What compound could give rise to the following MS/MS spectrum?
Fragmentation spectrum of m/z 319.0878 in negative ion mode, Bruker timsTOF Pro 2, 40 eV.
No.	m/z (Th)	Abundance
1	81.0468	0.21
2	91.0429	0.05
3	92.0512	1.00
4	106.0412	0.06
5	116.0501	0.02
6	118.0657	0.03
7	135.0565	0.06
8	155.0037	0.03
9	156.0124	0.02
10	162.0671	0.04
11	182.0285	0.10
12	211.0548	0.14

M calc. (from [M-H]-): 319.0878 + 1.0073 = 320.0951 Da
Accurate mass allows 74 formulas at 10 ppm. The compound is C14H16N4O3S (+2.4 ppm, 9 rings plus double bonds).
How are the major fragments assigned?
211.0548 C9H11N2O2S-, loss of C5H4N2O
182.0285 C8H8NO2S-, loss of C6H7N3O
106.0412 C5H4N3-, loss of C9H11NO3S
92.0512 C6H6N-, loss of C8H9N3O3S
81.0468 C4H5N2-, loss of C10H10N2O3S
Everything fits O=C(c1cc(C)n[nH]1)N1CC(S(=O)(=O)Nc2ccccc2)C1, a C14H16N4O3S molecule.
